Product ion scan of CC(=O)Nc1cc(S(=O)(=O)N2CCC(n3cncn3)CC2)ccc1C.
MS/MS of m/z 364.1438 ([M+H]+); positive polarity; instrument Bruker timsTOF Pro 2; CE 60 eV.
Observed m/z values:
- 148.076 = 100% C9H10NO+
- 106.066 = 68% C7H8N+
- 77.040 = 53% C6H5+
- 79.055 = 52%
- 107.050 = 36%
- 120.081 = 14% C8H10N+
- 82.067 = 10% C5H8N+
- 103.055 = 6%
- 133.053 = 5%
- 80.050 = 4% C5H6N+
- 70.042 = 4% C2H4N3+
- 130.066 = 3% C9H8N+
- 91.055 = 3% C7H7+
- 124.023 = 3% C6H6NS+
- 138.039 = 3% C7H8NS+
- 170.027 = 3% C7H8NO2S+
- 118.066 = 3% C8H8N+
